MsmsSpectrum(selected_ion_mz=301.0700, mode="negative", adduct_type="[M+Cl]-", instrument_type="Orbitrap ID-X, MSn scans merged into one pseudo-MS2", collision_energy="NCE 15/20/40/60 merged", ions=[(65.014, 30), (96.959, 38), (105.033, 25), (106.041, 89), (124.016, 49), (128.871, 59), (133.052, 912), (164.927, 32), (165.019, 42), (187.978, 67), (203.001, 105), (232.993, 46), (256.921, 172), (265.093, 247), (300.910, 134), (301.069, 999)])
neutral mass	266.1015
formula	C11H14N4O4
precursor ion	C11H14ClN4O4-
neutral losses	ClH (hydrogen chloride) to 265.093
class	Nucleosides, nucleotides, and analogues / Imidazole4,5-cpyridine ribonucleosides and ribonucleotides
groups	alcohol; pyridine; imidazole
smiles	Nc1nccc2c1ncn2C1OC(CO)C(O)C1O
name	(2R,3S,4R,5R)-2-(hydroxymethyl)-5-(4-imino-5H-imidazo[4,5-c]pyridin-1-yl)oxolane-3,4-diol
